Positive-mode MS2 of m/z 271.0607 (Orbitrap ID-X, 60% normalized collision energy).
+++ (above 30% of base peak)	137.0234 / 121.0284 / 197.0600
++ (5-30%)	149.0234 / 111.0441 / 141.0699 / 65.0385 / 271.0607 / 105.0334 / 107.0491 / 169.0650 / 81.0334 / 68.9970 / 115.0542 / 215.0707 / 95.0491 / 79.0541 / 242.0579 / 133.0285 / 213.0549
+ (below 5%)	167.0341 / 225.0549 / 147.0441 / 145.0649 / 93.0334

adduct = [M+H]+
formula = C15H10O5
smiles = O=c1c(O)c(-c2ccc(O)cc2)oc2cc(O)ccc12
name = 3,7,4'-Trihydroxyflavone
